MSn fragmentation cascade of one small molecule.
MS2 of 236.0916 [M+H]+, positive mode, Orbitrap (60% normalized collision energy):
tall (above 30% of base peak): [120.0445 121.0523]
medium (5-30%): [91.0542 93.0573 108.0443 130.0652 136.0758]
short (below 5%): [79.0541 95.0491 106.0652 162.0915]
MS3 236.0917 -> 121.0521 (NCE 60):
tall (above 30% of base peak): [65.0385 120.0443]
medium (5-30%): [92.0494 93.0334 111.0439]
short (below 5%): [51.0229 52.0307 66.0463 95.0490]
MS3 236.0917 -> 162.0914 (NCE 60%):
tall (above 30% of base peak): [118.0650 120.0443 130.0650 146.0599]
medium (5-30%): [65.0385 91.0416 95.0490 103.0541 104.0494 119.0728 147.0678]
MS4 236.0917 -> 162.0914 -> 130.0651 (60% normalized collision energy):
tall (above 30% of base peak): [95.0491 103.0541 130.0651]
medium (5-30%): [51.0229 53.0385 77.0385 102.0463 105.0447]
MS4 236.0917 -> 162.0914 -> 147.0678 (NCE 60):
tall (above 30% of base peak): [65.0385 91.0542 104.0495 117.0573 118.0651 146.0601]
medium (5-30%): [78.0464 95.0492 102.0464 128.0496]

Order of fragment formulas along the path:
C12H14NO4+ -(C5H7O3)-> C7H7NO+
C12H14NO4+ -(C2H2O3)-> C10H12NO+ -(CH4O)-> C9H8N+
C12H14NO4+ -(C2H2O3)-> C10H12NO+ -(CH3)-> C9H9NO+
{"formula": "C12H13NO4", "smiles": "c1(OC)ccccc1N1CC(C(=O)O)CC1=O"}
